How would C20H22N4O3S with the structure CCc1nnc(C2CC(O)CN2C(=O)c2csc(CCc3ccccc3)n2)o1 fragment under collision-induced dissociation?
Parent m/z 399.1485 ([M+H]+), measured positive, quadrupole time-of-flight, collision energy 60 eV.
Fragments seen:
s [>30%]: 162.0378 216.0488 [C12H10NOS+]. m [5-30%]: 124.9937 130.0659 144.0813 147.0270 154.0657 155.0729 173.0300 188.0533 [C11H10NS+]. w [<5%]: 91.0552 [C7H7+] 96.9987 [C4H3NS+] 115.0549 128.0616 156.0805 234.0593.
CCS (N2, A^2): 186.1
